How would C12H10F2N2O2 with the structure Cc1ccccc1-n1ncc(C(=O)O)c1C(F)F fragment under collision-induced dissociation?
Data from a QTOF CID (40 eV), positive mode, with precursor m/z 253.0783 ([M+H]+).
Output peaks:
Mass	91.055	115.055	116.051	117.058	118.066	123.020	130.066	142.053	142.066	143.062	145.021	156.069	157.077	162.072	168.068	169.077	172.057	185.072	189.083	213.067
Relative intensity	1.00	0.14	0.09	0.07	0.07	0.20	0.18	0.06	0.12	0.09	0.12	0.07	0.14	0.06	0.09	0.31	0.06	0.18	0.07	0.10
